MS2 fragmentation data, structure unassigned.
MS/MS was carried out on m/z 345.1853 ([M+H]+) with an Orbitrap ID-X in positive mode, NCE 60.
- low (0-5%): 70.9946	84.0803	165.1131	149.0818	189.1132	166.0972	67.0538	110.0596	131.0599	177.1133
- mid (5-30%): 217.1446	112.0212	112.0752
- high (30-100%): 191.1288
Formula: C17H24N6S
Smiles: Cc1nc(CN2CCN(c3nccc(N4CCCC4)n3)CC2)cs1
